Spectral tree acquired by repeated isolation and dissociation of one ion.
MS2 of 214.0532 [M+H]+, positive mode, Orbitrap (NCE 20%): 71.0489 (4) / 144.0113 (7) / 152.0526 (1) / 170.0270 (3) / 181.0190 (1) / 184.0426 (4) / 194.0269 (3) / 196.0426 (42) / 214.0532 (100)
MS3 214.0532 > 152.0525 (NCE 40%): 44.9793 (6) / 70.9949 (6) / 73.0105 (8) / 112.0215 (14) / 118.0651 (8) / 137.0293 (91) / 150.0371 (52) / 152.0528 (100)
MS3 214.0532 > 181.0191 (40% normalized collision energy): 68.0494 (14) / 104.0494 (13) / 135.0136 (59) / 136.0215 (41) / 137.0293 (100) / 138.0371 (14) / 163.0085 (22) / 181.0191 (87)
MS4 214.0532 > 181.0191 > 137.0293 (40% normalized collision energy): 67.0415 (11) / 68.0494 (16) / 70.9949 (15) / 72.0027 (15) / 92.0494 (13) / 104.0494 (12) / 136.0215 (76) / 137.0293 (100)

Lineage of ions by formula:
C9H12NO3S+ -(CH2O3)-> C8H10NS+
C9H12NO3S+ -(CH5O)-> C8H7NO2S+ -(CO2)-> C7H7NS+
1. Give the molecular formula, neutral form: C9H11NO3S
2. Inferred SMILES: Cc1nc(C2CCCO2)sc1C(=O)O
